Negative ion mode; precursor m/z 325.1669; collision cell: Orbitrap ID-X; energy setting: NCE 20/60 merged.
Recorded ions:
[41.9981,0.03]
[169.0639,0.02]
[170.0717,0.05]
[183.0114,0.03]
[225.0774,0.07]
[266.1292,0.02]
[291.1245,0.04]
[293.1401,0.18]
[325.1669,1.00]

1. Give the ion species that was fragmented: [M-H]-
2. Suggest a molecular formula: C18H22N4O2
3. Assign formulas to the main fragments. 293.1401 C17H17N4O-; 291.1245 C17H15N4O-; 225.0774 C12H9N4O-; 170.0717 C10H8N3-; 41.9981 CNO-
4. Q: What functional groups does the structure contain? amide, methoxy, aniline nitrogen, benzene ring, piperidine
5. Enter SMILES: C1CC(C)(OC)CCN1C(=O)c1cccc(Nc2cnccn2)c1
6. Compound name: N-[3-(4-methoxy-4-methylpiperidine-1-carbonyl)phenyl]pyrazin-2-amine
